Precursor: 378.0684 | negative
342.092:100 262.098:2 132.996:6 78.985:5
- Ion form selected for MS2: [M+Cl]-
- Possible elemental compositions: C17H17N3O3S (-0.2 ppm), C11H16F3N3O6 (-0.4 ppm), C9H21N5O5S2 (+1.7 ppm), C14H18FN3O4S (-3.5 ppm); 40 CHNOPSFCl formulas within 5 ppm
- Molecular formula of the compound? C17H17N3O3S
- Annotate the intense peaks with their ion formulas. 342.092 C17H16N3O3S-; 132.996 C4H5O3S-; 78.985 CH3O2S-
- Which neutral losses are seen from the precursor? ClH (hydrogen chloride) to 342.092
- What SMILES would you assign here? CS(=O)(=O)CCC(=O)Nc1ccc(-n2cnc3ccccc32)cc1
- Instrument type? Orbitrap ID-X
- Collision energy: NCE 20%
